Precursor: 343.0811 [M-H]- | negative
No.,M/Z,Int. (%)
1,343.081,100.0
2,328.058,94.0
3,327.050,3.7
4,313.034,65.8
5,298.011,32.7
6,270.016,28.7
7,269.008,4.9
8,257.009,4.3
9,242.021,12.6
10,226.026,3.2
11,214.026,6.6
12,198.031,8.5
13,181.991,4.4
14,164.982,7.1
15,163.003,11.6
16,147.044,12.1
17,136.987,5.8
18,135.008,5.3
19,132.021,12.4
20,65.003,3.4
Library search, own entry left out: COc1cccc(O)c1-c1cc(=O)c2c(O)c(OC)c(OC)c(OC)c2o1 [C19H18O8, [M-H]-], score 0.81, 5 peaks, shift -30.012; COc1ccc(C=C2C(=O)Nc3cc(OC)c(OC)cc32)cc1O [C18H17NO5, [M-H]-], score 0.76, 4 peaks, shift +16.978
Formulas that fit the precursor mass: C14H20F4OS2 (-2.3 ppm), C18H16O7 (-3.6 ppm), C10H17FN2O10 (+4.8 ppm); 54 CHNOPSFCl formulas within 5 ppm
Write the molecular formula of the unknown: C18H16O7
Main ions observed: 328.058 C17H12O7-; 313.034 C16H9O7-; 132.021 C8H4O2-
What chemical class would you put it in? Flavonoids / O-methylated flavonoids
Biosynthesis-based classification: Shikimates and Phenylpropanoids; Flavonoids
Enter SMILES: COc1ccc(-c2cc(=O)c3c(O)c(OC)c(O)cc3o2)cc1OC
Proper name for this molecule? Eupatilin
Instrument: Orbitrap ID-X
Collision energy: NCE 20/30/60 merged
